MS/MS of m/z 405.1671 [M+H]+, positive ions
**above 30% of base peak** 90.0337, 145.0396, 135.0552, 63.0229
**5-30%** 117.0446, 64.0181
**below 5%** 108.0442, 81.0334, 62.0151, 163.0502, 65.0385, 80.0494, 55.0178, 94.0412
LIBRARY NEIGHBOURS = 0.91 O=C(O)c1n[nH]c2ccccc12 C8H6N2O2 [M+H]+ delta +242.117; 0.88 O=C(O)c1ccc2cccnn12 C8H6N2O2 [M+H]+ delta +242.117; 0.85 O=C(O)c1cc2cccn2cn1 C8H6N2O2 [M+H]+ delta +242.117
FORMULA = C21H20N6O3
PRECURSOR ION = C21H21N6O3+
FRAGMENTS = 135.0552 C7H7N2O+, 90.0337 C6H4N+, 63.0229 C5H3+
SMILES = O=C1COCC(CC2CN(C(=O)c3cccc(-n4cnnn4)c3)c3ccccc32)N1
INSTRUMENT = Orbitrap ID-X, MSn scans merged into one pseudo-MS2
COLLISION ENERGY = NCE 20/30/40/60 merged
